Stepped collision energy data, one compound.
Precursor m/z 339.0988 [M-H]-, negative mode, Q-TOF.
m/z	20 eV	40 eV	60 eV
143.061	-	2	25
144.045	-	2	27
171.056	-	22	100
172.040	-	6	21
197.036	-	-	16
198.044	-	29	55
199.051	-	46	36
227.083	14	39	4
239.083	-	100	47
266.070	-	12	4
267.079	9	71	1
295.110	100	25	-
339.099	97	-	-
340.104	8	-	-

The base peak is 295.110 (C17H15N2O3-) when the collision energy is low and 171.056 (C10H7N2O-) when it is high.
- For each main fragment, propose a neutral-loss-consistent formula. 295.110 C17H15N2O3-; 267.079 C15H11N2O3-; 266.070 C15H10N2O3-; 239.083 C14H11N2O2-; 227.083 C13H11N2O2-; 199.051 C11H7N2O2-; 198.044 C11H6N2O2-; 197.036 C11H5N2O2-
- Formula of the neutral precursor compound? C18H16N2O5
- Report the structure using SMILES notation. O=C(O)C1CC1C(=O)Nc1cccc(-c2ccc3c(c2)OCCO3)n1
